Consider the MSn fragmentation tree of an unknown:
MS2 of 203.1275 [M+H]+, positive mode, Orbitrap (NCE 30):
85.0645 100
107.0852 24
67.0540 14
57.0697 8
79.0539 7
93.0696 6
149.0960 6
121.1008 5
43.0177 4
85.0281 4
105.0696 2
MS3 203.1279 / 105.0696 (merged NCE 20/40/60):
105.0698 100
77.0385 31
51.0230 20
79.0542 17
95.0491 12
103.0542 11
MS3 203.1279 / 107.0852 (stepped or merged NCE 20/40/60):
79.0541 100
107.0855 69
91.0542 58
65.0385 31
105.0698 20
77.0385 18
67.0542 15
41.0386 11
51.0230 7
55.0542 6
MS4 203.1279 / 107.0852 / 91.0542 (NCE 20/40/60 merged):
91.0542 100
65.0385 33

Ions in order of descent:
C10H19O4+, minus C2H10O4 gives C8H9+
C10H19O4+, minus C2H8O4 gives C8H11+, minus CH4 gives C7H7+
FORMULA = C10H18O4
SMILES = CC(O)CCC(O)CC1CCC(=O)O1
